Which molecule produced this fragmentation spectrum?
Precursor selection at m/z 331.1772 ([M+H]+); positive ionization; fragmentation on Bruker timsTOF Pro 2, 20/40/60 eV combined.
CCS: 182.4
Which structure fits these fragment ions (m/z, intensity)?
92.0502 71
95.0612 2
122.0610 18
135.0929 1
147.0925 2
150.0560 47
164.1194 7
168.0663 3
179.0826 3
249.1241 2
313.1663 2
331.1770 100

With [M+H]+ as the ion type, we get M = 331.1772 - 1.0073 = 330.1699.
There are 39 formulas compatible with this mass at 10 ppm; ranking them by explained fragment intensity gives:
C10H22N10OS +0.1 ppm, 100%
C14H23FN4O4 -1.2 ppm, 100%
C17H22N4O3 +2.2 ppm, 100%
C12H23ClN8O +4.8 ppm, 100%
Parsimony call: C17H22N4O3 (+2.2 ppm, RDBE 9) beats C10H22N10OS, which covers the fragments equally but needs more heteroatom kinds.
Assigned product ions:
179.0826 C9H11N2O2+, loss of C8H12N2O
164.1194 C9H14N3+, loss of C8H9NO3
150.0560 C8H8NO2+, loss of C9H15N3O
122.0610 C7H8NO+, loss of C10H15N3O2
92.0502 C6H6N+, loss of C11H17N3O3
Spectrum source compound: COc1cc(C)cnc1C(=O)N1CC(CO)C(c2cnn(C)c2)C1, C17H22N4O3.
